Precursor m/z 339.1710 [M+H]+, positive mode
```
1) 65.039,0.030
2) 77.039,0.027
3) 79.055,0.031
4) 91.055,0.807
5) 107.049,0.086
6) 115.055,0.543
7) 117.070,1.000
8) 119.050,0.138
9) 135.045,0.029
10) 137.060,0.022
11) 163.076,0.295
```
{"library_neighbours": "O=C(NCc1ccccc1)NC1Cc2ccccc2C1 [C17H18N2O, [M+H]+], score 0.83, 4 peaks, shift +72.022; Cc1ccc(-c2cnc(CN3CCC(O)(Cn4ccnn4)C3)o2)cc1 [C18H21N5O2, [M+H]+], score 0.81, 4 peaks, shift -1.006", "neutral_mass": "338.1630", "formula": "C20H22N2O3", "fragments": "163.076 C10H11O2+; 119.050 C8H7O+; 117.070 C9H9+; 115.055 C9H7+; 107.049 C7H7O+; 91.055 C7H7+; 79.055 C6H7+; 65.039 C5H5+", "rdbe": "11", "groups": "urea; benzene ring", "smiles": "O=C(NCCc1ccc2c(c1)OCCO2)NC1CCc2ccccc21", "instrument": "Bruker timsTOF Pro 2", "collision_energy": "60 eV", "ccs": "176.9"}
